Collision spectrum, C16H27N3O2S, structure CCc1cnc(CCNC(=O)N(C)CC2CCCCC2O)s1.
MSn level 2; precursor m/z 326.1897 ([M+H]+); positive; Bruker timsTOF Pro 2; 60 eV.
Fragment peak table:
mz,intensity,formula
140.0533,100,C7H10NS+
125.0297,36,C6H7NS+
127.0455,22,C6H9NS+
87.0267,17,
183.0590,15,C8H11N2OS+
112.0219,14,C5H6NS+
95.0861,11,C7H11+
85.0110,6,
126.1279,4,C8H16N+
